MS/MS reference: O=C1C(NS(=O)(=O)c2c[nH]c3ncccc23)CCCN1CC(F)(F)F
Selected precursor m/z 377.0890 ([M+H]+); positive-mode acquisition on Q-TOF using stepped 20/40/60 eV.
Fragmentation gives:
m/z 78.0344   4; 90.0340   3; 117.0450   22; 118.0524   10; 119.0605   8; 133.0400   97; 152.0686   14; 181.0073   100; 197.0904   21; 359.0791   3; 377.0897   43.
CCS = 178.9
